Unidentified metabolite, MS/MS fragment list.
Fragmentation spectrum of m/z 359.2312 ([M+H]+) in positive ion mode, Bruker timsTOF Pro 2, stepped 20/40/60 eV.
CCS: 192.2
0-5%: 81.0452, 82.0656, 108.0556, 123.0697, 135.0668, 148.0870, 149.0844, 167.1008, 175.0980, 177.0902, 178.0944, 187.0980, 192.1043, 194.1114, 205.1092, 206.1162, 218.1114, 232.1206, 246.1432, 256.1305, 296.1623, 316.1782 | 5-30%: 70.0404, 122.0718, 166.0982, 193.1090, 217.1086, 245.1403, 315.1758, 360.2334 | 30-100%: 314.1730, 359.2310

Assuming [M+H]+, subtracting the adduct gives 359.2312 - 1.0073 = 358.2239 Da for the neutral.
Elemental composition C17H26N8O (+2.7 ppm, RDBE 9), picked from 29 formulas within 10 ppm.
Fragment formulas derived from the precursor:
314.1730 C15H20N7O+, loss of dimethylamine or ethylamine (C2H7N)
193.1090 C9H13N4O+, loss of C8H14N4
166.0982 C8H12N3O+, loss of C9H15N5
122.0718 C6H8N3+, loss of C11H19N5O
70.0404 C2H4N3+, loss of C15H23N5O
The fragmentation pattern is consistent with CN(C)CC1CC(O)CN1c1cc(NCC2(n3nccn3)CC2)ncn1, formula C17H26N8O.
